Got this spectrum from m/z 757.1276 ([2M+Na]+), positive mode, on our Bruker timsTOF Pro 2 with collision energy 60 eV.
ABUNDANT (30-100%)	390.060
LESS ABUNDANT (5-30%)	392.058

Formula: C17H15F2NO4S
Precursor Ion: C34H30F4N2NaO8S2+
